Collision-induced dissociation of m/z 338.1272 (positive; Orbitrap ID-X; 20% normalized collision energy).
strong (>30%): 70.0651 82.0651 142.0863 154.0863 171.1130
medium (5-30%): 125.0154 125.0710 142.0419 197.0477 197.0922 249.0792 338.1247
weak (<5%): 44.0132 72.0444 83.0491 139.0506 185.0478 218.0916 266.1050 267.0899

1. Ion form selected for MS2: [M+H]+
2. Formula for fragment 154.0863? C8H12NO2+
3. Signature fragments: 125.0154 = chlorobenzyl
4. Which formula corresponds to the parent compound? C16H20ClN3O3
5. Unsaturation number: 8
6. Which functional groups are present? lactam; urea; benzene ring; piperidine; aryl chloride
7. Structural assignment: CC1OC2(CCN(C(=O)NCc3ccccc3Cl)CC2)NC1=O
